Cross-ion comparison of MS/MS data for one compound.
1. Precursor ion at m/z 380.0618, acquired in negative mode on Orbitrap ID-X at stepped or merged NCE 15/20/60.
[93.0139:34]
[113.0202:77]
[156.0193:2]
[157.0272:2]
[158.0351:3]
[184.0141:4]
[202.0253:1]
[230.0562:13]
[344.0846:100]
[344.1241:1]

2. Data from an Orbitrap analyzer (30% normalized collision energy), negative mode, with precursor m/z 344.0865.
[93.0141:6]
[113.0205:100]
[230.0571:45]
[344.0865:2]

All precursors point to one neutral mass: 345.0924 from 380.0618 as [M+Cl]-; 345.0938 from 344.0865 as [M-H]-.
Formula: C17H13F2N3O3
Fragments: from the [M-H]- precursor, 230.0571 C11H8N3O3-; 113.0205 C6H3F2-; 93.0141 C6H2F-
Smiles: CCOC(=O)c1cnn2ccc(NC(=O)c3c(F)cccc3F)cc12
Name: ethyl 5-(2,6-difluorobenzamido)pyrazolo[1,5-a]pyridine-3-carboxylate
